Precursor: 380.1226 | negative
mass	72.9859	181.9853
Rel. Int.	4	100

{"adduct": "[M-H]-", "neutral_mass": "381.1293", "candidate_formulas": "C16H23N5O2S2 (+1.5 ppm), C15H25ClFN3O3S (+2.5 ppm), C16H23F3NO4P (-4.7 ppm), C26H17F2N (-7.9 ppm); 116 CHNOPSFCl formulas within 10 ppm", "formula": "C16H23N5O2S2", "fragments": "181.9853 C6H4N3S2-", "smiles": "CC(C)CN1CCOC(CNC(=O)Nc2nnc(-c3ccsc3)s2)C1", "instrument": "Bruker timsTOF Pro 2", "collision_energy": "40 eV", "ccs": "208.7"}
